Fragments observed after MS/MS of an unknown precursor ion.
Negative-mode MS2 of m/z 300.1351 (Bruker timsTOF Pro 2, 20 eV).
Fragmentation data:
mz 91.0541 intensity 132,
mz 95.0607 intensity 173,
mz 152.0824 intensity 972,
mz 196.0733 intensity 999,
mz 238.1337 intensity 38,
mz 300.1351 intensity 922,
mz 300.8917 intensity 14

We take [M-H]-, so the intact neutral weighs 300.1351 + 1.0073 = 301.1424 Da.
Of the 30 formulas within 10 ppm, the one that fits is C16H19N3O3 (-0.9 ppm, RDBE 9).
With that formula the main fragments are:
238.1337 C15H16N3-, loss of CH2O3
196.0733 C8H10N3O3-, loss of C8H8
152.0824 C7H10N3O-, loss of C9H8O2
95.0607 C5H7N2-, loss of C11H11NO3
91.0541 C7H7-, loss of C9H11N3O3
Which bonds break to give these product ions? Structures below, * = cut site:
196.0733 *N(CC(=O)O)C(=O)c1cc(C)n(C)n1
95.0607 *c1cc(C)n(C)n1
91.0541 *Cc1ccccc1
Record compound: 2-[1-(1,5-dimethyl-1H-pyrazol-3-yl)-N-(2-phenylethyl)formamido]acetic acid [C16H19N3O3] Cc1cc(C(=O)N(CCc2ccccc2)CC(=O)O)nn1C
